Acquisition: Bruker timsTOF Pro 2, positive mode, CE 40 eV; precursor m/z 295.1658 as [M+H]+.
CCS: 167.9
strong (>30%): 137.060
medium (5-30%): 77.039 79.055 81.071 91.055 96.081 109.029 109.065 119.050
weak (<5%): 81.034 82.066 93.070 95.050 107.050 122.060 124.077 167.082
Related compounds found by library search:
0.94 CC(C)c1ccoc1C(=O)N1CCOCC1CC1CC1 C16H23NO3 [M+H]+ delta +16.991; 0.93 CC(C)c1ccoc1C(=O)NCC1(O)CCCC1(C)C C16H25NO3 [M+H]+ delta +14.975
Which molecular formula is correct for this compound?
C15H22N2O4
Which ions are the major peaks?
137.060 C8H9O2+, 119.050 C8H7O+, 109.065 C7H9O+, 109.029 C6H5O2+, 96.081 C6H10N+, 91.055 C7H7+, 81.071 C6H9+, 79.055 C6H7+
SMILES:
CC(C)c1ccoc1C(=O)N1CCCC(O)(CC(N)=O)C1
Which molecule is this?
2-{3-hydroxy-1-[3-(propan-2-yl)furan-2-carbonyl]piperidin-3-yl}acetamide
